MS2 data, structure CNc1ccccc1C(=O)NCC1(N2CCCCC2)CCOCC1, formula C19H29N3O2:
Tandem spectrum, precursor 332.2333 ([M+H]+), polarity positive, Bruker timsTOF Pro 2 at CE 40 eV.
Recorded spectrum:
mz,intensity,formula
134.061,100,C8H8NO+
116.050,7,C8H6N+
106.066,6,C7H8N+
91.055,3,C7H7+
86.097,8,C5H12N+
